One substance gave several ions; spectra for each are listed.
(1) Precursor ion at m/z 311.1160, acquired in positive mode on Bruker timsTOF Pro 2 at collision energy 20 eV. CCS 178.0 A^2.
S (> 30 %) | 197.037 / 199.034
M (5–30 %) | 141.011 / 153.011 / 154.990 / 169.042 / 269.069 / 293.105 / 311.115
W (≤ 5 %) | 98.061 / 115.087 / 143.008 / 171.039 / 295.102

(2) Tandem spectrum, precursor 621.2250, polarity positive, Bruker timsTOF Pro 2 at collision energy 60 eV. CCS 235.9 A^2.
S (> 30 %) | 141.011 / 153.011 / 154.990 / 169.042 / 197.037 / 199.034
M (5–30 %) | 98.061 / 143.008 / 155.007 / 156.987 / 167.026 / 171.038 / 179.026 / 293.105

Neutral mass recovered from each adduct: 310.1087 from 311.1160 as [M+H]+; 310.1089 from 621.2250 as [2M+H]+.
formula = C15H19ClN2O3
fragments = from the [M+H]+ precursor, 293.105 C15H18ClN2O2+, 197.037 C10H10ClO2+, 169.042 C9H10ClO+, 153.011 C8H6ClO+, 141.011 C7H6ClO+
smiles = C(NC(=O)c1cc(Cl)ccc1OCCC)C1CCC(=O)N1
name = 5-chloro-N-[(5-oxopyrrolidin-2-yl)methyl]-2-propoxybenzamide
